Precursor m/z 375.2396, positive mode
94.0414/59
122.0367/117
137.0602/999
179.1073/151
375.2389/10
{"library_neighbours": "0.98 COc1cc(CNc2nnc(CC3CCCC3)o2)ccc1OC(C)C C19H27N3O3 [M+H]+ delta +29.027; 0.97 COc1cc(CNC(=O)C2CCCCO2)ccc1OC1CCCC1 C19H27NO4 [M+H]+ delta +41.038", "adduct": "[M+H]+", "candidate_formulas": "C20H30N4O3 (+1.4 ppm), C18H35N2O4P (-3.0 ppm), C16H26N10O (+8.6 ppm); 32 CHNOPSFCl formulas within 10 ppm", "formula": "C20H30N4O3", "groups": "methoxy; tertiary amine; benzene ring; piperazine", "smiles": "CCc1nc(CN2CCN(Cc3ccc(OC(C)C)c(OC)c3)CC2)no1", "instrument": "Bruker timsTOF Pro 2", "collision_energy": "stepped 20/40/60 eV", "ccs": "202.7"}
